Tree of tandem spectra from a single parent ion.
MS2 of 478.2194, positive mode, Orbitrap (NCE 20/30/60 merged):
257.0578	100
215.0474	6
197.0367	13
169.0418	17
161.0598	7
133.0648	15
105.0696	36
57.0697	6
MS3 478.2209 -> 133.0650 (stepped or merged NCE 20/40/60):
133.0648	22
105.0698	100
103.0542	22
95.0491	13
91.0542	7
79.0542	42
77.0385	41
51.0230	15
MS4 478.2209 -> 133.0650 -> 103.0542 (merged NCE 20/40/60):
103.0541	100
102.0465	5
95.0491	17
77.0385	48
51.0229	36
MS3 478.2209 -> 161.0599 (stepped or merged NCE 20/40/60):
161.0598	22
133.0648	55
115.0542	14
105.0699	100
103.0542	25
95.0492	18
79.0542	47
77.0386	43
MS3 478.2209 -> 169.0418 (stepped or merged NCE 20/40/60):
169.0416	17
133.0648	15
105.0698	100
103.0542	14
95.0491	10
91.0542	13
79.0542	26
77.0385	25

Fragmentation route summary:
C22H37ClNO8+ -(C13H28ClNO7)-> C9H9O+ -(CH2O)-> C8H7+
C22H37ClNO8+ -(C12H28ClNO6)-> C10H9O2+
C22H37ClNO8+ -(C13H27NO7)-> C9H10ClO+
1. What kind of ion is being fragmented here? [M+NH4]+
2. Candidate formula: C22H33ClO8
3. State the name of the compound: Chlorovaltrate K
4. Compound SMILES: CC(=O)OC1CC2C(COC(=O)CC(C)C)=COC(OC(=O)CC(C)C)C2C1(O)CCl
